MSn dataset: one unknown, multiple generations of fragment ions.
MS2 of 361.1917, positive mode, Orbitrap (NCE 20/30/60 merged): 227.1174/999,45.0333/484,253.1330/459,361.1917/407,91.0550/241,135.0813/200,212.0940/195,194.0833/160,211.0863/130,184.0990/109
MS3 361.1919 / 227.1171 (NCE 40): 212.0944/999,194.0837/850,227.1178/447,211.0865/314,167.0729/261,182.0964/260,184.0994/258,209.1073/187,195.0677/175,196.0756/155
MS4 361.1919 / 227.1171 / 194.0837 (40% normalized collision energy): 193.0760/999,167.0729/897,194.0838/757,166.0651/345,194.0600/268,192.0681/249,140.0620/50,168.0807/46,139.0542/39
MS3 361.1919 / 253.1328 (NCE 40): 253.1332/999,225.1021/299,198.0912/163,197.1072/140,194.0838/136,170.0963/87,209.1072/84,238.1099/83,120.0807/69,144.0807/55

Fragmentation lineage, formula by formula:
C20H26FN2O3+, minus C6H11FO2 gives C14H15N2O+, minus CH5O gives C13H10N2+
C20H26FN2O3+, minus C4H9FO2 gives C16H17N2O+
adduct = [M+H]+
formula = C20H25FN2O3
smiles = CNc1ccc(C=Cc2ccc(OCCOCCOCCF)nc2)cc1
name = Flobetapir
